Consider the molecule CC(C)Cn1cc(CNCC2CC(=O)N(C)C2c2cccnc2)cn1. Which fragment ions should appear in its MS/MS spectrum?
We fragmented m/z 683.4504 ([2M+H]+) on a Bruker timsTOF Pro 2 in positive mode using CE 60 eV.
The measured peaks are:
# m/z|Height
137.108|1.00
81.045|0.22
175.088|0.07
138.117|0.03
